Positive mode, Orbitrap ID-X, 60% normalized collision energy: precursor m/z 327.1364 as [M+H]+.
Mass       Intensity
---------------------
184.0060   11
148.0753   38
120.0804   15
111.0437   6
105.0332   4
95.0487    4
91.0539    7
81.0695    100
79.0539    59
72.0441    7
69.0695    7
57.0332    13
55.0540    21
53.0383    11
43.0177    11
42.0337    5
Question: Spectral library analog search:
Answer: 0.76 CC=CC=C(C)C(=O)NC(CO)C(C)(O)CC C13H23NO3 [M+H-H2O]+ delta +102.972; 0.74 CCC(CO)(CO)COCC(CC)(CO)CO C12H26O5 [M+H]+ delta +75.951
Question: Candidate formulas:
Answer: C18H19ClN4 (-2.1 ppm), C15H22N2O4S (-2.8 ppm), C15H19F5O2 (-4.3 ppm); 27 CHNOPSFCl formulas within 5 ppm
Question: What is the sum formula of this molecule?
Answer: C15H22N2O4S
Question: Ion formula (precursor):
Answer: C15H23N2O4S+
Question: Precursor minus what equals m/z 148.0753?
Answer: C6H13NO3S
Question: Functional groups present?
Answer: amide; sulfonamide; benzene ring
Question: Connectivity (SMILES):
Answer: CN(C)C(=O)c1cccc(S(=O)(=O)NC2CCCOCC2)c1
